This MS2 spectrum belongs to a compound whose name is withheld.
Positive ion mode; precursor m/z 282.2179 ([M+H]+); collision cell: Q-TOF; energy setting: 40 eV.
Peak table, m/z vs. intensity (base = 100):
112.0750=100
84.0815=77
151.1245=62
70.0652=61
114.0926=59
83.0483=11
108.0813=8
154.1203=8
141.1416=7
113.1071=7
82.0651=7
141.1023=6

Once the [M+H]+ adduct is accounted for, M = 282.2179 - 1.0073 = 281.2106 Da.
Mass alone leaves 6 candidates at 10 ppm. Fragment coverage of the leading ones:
C15H27N3O2 +1.1 ppm, 96%
C8H27N9S -1.4 ppm, 35%
C8H24FN9O +6.5 ppm, 66%
C13H26F3N3 +9.7 ppm, 35%
Since C15H27N3O2 explains more fragment intensity than any rival, it was chosen (+1.1 ppm, RDBE 4).
The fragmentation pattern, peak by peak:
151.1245 C9H15N2+, loss of C6H13NO2
114.0926 C6H12NO+, loss of C9H16N2O
113.1071 C6H13N2+, loss of C9H15NO2
112.0750 C6H10NO+, loss of C9H18N2O
108.0813 C7H10N+, loss of C8H18N2O2
84.0815 C5H10N+, loss of C10H18N2O2
83.0483 C5H7O+, loss of C10H21N3O
82.0651 C5H8N+, loss of C10H20N2O2
70.0652 C4H8N+, loss of C11H20N2O2; pyrrolinium (proline/pyrrolidine immonium)
Output: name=N-cyclopropyl-2-{[(oxolan-2-yl)methyl]amino}-N-[(pyrrolidin-2-yl)methyl]acetamide; formula=C15H27N3O2; smiles=O=C(CNCC1CCCO1)N(CC1CCCN1)C1CC1
